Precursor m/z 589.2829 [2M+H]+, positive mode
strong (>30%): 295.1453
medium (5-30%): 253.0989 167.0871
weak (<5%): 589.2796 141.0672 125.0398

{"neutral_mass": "294.1380", "formula": "C15H19FN2O3", "smiles": "CC(C)Oc1ccc(CNC(=O)C2CCC(=O)N2)cc1F", "instrument": "Bruker timsTOF Pro 2", "collision_energy": "20 eV", "ccs": "227.8"}
